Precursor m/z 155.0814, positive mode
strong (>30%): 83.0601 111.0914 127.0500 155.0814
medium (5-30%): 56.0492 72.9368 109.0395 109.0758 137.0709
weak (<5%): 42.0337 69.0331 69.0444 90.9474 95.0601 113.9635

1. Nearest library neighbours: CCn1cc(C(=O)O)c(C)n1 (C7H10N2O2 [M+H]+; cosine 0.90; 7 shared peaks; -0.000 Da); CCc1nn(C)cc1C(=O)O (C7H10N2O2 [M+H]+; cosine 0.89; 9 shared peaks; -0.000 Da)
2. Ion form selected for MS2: [M+H]+
3. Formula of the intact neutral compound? C7H10N2O2
4. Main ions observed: 127.0500 C5H7N2O2+; 111.0914 C6H11N2+; 83.0601 C4H7N2+
5. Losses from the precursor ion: C2H4 (ethylene) to 127.0500, CO2 (carbon dioxide) to 111.0914
6. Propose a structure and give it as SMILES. CCn1ncc(C(=O)O)c1C
7. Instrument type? Orbitrap ID-X
8. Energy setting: NCE 30
